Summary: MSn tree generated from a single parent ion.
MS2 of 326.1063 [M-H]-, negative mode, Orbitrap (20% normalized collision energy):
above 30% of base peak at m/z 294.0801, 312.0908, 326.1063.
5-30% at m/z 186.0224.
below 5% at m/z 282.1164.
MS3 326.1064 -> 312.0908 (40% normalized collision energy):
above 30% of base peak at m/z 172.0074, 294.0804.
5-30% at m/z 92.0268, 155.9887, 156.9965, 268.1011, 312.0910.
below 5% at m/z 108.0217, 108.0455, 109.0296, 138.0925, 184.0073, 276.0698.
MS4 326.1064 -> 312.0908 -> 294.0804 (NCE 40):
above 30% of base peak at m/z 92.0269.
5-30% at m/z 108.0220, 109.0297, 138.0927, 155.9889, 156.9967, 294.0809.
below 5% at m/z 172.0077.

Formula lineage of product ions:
C15H20NO5S- -(CH2)-> C14H18NO5S- -(H2O)-> C14H16NO4S-
Formula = C15H21NO5S
Smiles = N1(S(=O)(=O)c2cccc(OC)c2)CCC(CCC(=O)O)CC1
